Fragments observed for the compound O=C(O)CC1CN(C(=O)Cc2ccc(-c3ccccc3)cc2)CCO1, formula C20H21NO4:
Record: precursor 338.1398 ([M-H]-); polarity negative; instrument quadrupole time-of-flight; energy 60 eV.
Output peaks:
# mz;intensity
193.0661;100
165.0713;11
167.0883;10
Collision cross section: 185.7
